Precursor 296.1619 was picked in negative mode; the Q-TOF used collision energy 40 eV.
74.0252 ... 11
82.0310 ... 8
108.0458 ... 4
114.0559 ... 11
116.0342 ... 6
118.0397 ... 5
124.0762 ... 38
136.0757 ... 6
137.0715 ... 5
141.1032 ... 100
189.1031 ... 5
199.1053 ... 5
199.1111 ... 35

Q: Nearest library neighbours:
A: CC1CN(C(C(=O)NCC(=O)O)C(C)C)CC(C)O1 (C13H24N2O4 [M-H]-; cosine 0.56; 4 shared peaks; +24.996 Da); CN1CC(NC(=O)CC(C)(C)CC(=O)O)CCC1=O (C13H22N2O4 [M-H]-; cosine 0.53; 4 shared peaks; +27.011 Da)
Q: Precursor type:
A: [M-H]-
Q: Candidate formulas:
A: C14H23N3O4 (+1.1 ppm), C12H25F2N3OS (+1.8 ppm), C13H26F2NO2P (+7.6 ppm); 18 CHNOPSFCl formulas within 10 ppm
Q: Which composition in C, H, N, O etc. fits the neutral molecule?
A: C14H23N3O4
Q: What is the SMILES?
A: CC(=O)N1CC(OCC(=O)NC2CCC(=O)NC2(C)C)C1
